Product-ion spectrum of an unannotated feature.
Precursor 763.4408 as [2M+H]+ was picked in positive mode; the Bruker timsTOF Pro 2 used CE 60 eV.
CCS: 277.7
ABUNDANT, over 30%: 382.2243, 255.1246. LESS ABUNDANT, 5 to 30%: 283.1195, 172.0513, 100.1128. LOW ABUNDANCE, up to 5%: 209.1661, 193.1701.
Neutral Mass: 381.2165
Fragments: 382.2243 C21H28N5O2+; 283.1195 C15H15N4O2+; 255.1246 C14H15N4O+; 172.0513 C9H6N3O+; 100.1128 C6H14N+
Formula: C21H27N5O2
Rdbe: 11
Groups: amide; benzene ring; piperidine
Smiles: O=C(c1cccc(-n2cncn2)c1)N1CCC(C(=O)N2CCCCCC2)CC1
